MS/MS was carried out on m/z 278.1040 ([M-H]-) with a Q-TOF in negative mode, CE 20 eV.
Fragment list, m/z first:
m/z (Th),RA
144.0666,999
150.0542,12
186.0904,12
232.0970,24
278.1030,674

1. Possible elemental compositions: C14H17NO5 (+2.2 ppm), C15H13N5O (-2.6 ppm), C9H18ClN5O3 (+5.2 ppm), C12H14FN5O2 (-6.7 ppm); 18 CHNOPSFCl formulas within 10 ppm
2. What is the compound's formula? C14H17NO5
3. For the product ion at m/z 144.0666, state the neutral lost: C8H6O2
4. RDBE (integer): 7
5. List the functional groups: carboxylic acid; amide; phenol; alcohol; benzene ring; piperidine
6. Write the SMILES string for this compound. O=C(Cc1ccc(O)cc1)N1CCC(O)(C(=O)O)CC1
